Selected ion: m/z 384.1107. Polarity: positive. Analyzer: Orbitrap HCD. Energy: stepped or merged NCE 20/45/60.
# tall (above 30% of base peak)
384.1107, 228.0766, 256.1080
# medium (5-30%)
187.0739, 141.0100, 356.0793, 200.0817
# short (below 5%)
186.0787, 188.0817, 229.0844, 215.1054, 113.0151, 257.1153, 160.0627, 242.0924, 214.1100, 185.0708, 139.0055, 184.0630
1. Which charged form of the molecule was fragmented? [M+H]+
2. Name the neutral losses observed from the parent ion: C2H4 (ethylene) to 356.0793
3. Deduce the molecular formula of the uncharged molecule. C20H18ClN3O3
4. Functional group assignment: amide; benzene ring; aryl chloride
5. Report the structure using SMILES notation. CCOc1ccc(-c2cccc(NC(=O)COc3ccc(Cl)cc3)c2)nn1
